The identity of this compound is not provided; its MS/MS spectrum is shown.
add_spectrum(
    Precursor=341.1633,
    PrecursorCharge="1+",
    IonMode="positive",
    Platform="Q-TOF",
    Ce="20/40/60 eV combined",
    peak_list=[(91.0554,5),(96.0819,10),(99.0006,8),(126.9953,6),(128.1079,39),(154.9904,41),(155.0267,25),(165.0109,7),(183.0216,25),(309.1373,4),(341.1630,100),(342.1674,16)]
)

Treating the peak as [M+H]+ leaves a neutral of 341.1633 - 1.0073 = 340.1560 Da.
Taking C17H25ClN2O3 from the 50 candidates at 10 ppm (+1.9 ppm error, RDBE 6).
Main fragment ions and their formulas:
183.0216 C9H8ClO2+, loss of C8H18N2O
155.0267 C8H8ClO+, loss of C9H18N2O2
154.9904 C7H4ClO2+, loss of C10H22N2O
128.1079 C7H14NO+, loss of C10H12ClNO2
96.0819 C6H10N+, loss of C11H16ClNO3
Fragmentation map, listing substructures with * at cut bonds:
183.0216 *C(=O)c1ccc(Cl)cc1OCC
155.0267 *c1ccc(Cl)cc1OCC
154.9904 *Oc1cc(Cl)ccc1C(*)=O
128.1079 *CC1CC(OC)CN1C
All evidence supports C17H25ClN2O3 with the connectivity CCOc1cc(Cl)ccc1C(=O)N(C)CC1CC(OC)CN1C.
